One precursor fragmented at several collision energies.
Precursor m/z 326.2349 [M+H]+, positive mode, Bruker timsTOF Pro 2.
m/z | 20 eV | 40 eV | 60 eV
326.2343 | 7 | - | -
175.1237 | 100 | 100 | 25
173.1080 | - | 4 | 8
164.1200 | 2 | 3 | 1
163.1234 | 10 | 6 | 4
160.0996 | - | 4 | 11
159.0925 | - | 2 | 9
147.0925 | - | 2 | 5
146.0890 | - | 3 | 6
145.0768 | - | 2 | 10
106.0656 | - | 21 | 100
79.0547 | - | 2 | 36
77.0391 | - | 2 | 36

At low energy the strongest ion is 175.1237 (C11H15N2+), but at high energy 106.0656 (C7H8N+) outgrows it.
{"fragments": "175.1237 C11H15N2+; 160.0996 C10H12N2+; 145.0768 C9H9N2+; 106.0656 C7H8N+; 77.0391 C6H5+", "formula": "C19H27N5", "smiles": "Cc1ccc(CNc2nccc(C(C)(C)C)n2)c(N2CCCC2)n1"}
